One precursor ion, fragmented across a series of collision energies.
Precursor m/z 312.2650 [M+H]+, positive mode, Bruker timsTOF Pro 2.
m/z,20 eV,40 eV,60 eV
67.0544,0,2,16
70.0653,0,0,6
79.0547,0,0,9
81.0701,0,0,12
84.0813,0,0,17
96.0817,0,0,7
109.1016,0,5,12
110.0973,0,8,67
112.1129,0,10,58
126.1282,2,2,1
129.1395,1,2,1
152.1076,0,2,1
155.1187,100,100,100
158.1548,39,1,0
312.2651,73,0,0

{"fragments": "158.1548 C9H20NO+, 155.1187 C8H15N2O+, 112.1129 C7H14N+, 110.0973 C7H12N+, 109.1016 C8H13+, 84.0813 C5H10N+, 81.0701 C6H9+, 67.0544 C5H7+", "formula": "C17H33N3O2", "smiles": "COCCC1(CNC(=O)NCC2CCCN(C)C2)CCCC1"}
